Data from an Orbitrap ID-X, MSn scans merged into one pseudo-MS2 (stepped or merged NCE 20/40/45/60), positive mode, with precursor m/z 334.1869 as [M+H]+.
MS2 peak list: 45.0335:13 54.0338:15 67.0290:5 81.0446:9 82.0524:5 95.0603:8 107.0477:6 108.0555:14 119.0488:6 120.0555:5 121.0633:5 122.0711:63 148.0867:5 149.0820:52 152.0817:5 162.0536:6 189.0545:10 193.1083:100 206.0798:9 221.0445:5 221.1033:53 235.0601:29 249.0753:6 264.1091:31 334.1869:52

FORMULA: C16H23N5O3
SMILES: Cc1cn2c3c(=O)n(CCC(C)C)c(=O)n(C)c3nc2n1CCO
NAME: 8-(2-hydroxyethyl)-3-isopentyl-1,7-dimethyl-1H-imidazo[2,1-f]purine-2,4(3H,8H)-dione
